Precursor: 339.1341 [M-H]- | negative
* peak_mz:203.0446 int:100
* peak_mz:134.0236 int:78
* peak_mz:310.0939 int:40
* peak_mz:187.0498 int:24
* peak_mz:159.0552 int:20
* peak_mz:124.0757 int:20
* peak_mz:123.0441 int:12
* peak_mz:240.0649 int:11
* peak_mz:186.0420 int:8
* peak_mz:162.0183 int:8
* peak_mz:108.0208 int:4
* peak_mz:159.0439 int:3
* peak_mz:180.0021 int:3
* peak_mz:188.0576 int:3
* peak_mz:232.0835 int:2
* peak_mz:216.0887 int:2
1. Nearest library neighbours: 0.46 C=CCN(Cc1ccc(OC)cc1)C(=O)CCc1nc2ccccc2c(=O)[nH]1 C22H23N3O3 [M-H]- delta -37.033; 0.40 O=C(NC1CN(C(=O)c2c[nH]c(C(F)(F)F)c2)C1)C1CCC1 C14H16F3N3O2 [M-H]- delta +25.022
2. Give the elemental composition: C19H20N2O4
3. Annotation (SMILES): c1(-c2ccc(OCC)cc2O)n[nH]c(C)c1Oc1cccc(OC)c1
4. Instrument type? Orbitrap ID-X
5. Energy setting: 45% (normalized)
